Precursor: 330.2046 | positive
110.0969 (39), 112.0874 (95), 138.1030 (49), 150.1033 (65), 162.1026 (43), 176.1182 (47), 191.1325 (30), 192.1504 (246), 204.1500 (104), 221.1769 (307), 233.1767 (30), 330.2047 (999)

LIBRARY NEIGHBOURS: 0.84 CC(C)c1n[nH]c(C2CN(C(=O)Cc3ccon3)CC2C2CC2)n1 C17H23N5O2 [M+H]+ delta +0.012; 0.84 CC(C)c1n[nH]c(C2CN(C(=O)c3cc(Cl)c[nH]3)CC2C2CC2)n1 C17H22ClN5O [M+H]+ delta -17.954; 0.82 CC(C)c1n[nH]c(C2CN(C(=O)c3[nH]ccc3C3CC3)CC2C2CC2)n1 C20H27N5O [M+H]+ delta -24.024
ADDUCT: [M+H]+
NEUTRAL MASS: 329.1964
CANDIDATE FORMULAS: C16H23N7O (+2.8 ppm), C11H23F4N7 (+6.7 ppm), C9H28N7O4P (+10.0 ppm); 23 CHNOPSFCl formulas within 10 ppm
FORMULA: C16H23N7O
GROUPS: amide; pyrrolidine
SMILES: CC(C)c1n[nH]c(C2CN(C(=O)Cn3nccn3)CC2C2CC2)n1
INSTRUMENT: Bruker timsTOF Pro 2
COLLISION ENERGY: 20/40/60 eV combined
